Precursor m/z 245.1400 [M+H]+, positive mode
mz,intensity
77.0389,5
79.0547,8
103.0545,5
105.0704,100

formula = C13H16N4O
fragments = 105.0704 C8H9+; 103.0545 C8H7+; 79.0547 C6H7+; 77.0389 C6H5+
smiles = Cc1ccc(CNC(=O)CCn2cncn2)cc1
instrument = Bruker timsTOF Pro 2
collision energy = 40 eV
ccs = 154.2
